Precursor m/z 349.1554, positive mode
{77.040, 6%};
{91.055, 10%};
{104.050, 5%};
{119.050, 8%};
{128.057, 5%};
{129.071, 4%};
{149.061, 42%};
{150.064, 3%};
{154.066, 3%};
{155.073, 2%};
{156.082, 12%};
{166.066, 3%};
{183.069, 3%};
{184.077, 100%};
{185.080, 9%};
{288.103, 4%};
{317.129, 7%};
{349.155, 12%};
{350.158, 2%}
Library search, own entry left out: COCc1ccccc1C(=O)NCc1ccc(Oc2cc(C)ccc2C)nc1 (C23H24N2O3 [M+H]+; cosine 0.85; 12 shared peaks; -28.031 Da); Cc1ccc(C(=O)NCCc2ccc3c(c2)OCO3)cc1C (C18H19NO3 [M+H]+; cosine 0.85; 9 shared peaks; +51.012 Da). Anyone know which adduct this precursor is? [M+H]+. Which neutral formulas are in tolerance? C15H25ClF4O2 (+0.6 ppm), C10H23ClF2N6O3 (-2.0 ppm), C21H20N2O3 (+2.1 ppm), C9H26FN6O3PS (-7.9 ppm), C26H20O (-9.5 ppm); 69 CHNOPSFCl formulas within 10 ppm. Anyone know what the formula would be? C21H20N2O3. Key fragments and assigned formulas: 184.077 C12H10NO+; 156.082 C11H10N+; 149.061 C9H9O2+. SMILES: c1ccccc1Oc1ccc(CNC(=O)c2ccccc2COC)cn1. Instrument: Bruker timsTOF Pro 2. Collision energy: 20/40/60 eV combined. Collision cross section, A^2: 187.8.
